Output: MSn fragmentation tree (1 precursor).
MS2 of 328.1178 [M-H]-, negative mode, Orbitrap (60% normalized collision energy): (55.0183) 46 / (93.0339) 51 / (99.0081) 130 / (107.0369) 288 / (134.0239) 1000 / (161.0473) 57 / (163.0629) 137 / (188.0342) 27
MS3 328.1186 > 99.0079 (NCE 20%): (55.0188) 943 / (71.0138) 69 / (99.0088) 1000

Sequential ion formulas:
C18H18NO5- -(C14H15NO2)-> C4H3O3-
Formula: C18H19NO5
Name: 4-oxo-4-[4-(2-phenoxyethoxy)anilino]butanoic acid
Smiles: O=C(O)CCC(=O)Nc1ccc(OCCOc2ccccc2)cc1
